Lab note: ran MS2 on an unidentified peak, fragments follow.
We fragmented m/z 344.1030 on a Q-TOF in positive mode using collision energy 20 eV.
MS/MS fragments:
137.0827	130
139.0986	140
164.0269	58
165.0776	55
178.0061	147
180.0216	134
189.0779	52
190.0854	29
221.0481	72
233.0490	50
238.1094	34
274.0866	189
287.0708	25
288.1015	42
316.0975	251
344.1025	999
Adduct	[M+H]+
Formula	C15H14ClN7O
Smiles	Cc1nnc2n1CCN(C(=O)c1cn(-c3ccccc3Cl)nn1)C2
Name	1-(2-chlorophenyl)-4-{3-methyl-5H,6H,7H,8H-[1,2,4]triazolo[4,3-a]pyrazine-7-carbonyl}-1H-1,2,3-triazole
